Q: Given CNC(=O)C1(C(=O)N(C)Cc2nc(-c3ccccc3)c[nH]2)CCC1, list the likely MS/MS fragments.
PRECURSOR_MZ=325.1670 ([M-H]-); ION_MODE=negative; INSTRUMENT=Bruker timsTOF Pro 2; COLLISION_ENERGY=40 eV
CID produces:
strong (>30%): 112.0773
medium (5-30%): 84.0446 169.0981
weak (<5%): 266.0930
CCS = 181.2
